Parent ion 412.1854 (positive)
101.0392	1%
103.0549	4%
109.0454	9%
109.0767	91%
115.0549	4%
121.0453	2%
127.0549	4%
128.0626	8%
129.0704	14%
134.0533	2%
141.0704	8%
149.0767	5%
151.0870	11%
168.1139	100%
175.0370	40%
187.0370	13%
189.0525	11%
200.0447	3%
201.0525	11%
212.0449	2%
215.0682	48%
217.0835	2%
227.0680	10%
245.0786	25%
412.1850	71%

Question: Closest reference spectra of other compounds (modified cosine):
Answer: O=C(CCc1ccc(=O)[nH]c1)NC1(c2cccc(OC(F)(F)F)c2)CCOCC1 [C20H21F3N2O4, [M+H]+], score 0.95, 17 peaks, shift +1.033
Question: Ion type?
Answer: [M+H]+
Question: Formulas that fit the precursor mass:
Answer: C15H28ClF2N7S (-0.5 ppm), C13H30ClF3N5O2P (+0.8 ppm), C15H30N3O8P (+2.6 ppm), C20H24F3N3O3 (+2.8 ppm), C17H33NO6S2 (+7.8 ppm); 114 CHNOPSFCl formulas within 10 ppm
Question: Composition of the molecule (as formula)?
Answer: C20H24F3N3O3
Question: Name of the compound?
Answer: 3-(1,3-dimethyl-1H-pyrazol-4-yl)-N-{4-[3-(trifluoromethoxy)phenyl]oxan-4-yl}propanamide
Question: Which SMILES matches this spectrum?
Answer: Cc1nn(C)cc1CCC(=O)NC1(c2cccc(OC(F)(F)F)c2)CCOCC1
Question: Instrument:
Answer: Bruker timsTOF Pro 2
Question: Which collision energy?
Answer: 20/40/60 eV combined
Question: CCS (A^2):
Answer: 187.7
